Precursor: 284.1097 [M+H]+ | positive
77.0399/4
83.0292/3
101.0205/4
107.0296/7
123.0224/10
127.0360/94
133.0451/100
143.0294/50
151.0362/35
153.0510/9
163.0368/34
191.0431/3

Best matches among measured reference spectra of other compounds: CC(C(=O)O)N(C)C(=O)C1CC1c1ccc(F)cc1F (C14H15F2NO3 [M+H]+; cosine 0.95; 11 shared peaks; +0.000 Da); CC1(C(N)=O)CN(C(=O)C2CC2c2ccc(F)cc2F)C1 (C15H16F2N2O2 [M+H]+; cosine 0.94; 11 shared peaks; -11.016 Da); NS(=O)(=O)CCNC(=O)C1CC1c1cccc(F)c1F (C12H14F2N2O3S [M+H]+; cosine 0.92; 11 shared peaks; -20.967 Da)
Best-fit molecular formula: C14H15F2NO3
Main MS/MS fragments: 143.0294 C10H4F+; 133.0451 C9H6F+; 127.0360 C7H5F2+
Substructure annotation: carboxylic acid, amide, benzene ring, aryl fluoride
Putative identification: 2-{1-[2-(3,4-difluorophenyl)cyclopropyl]-N-ethylformamido}acetic acid
Give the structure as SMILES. CCN(CC(=O)O)C(=O)C1CC1c1ccc(F)c(F)c1
Instrument: Bruker timsTOF Pro 2
Collision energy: 60 eV
CCS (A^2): 164.6
